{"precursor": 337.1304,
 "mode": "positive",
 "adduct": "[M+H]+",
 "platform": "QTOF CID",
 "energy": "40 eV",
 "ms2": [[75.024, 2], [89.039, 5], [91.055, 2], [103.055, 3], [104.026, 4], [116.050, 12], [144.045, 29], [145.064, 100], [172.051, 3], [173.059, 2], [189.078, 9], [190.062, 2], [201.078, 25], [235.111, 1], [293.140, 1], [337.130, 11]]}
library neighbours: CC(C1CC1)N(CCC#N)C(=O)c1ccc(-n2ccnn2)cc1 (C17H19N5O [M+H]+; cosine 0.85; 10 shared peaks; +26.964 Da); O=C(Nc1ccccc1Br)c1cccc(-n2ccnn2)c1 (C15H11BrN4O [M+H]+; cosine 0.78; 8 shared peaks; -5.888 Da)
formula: C18H16N4O3
fragments: 201.078 C10H9N4O+, 189.078 C9H9N4O+, 144.045 C9H6NO+, 116.050 C8H6N+, 89.039 C7H5+
smiles: O=C(NCC(C(=O)O)c1ccccc1)c1ccc(-n2ccnn2)cc1
